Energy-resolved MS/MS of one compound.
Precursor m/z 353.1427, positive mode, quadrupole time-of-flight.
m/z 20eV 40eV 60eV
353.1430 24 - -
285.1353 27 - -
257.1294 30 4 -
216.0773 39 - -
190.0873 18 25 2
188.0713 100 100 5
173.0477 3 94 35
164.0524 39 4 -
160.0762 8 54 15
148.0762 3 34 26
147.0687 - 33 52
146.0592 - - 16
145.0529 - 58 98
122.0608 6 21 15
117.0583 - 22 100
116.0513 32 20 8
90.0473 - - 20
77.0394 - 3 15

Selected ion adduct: [M+H]+
Product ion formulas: 164.0524 C6H8F2NO2+; 116.0513 C5H7FNO+; 77.0394 C3H6FO+
Empirical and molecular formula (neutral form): C16H18F2N4O3
Compound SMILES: COc1ccc(-n2nnc(C(=O)N3CCC(OC(F)F)C3)c2C)cc1
